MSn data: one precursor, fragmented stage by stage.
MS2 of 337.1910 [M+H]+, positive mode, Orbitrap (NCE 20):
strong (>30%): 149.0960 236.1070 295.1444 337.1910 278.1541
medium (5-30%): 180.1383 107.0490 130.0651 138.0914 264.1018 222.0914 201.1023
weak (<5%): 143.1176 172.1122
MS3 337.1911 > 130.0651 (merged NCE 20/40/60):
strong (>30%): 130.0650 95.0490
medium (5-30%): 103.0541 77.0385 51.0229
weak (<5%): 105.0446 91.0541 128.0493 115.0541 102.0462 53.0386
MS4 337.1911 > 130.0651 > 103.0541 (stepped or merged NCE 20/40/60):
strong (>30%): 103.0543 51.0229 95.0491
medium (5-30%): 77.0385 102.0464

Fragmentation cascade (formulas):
C21H25N2O2+ -(C12H17NO2)-> C9H8N+ -(CHN)-> C8H7+
Based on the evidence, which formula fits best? C21H24N2O2
Resolved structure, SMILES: c1(OC(C)C)cccc(CN(C)C(=O)Cc2c[nH]c3ccccc23)c1
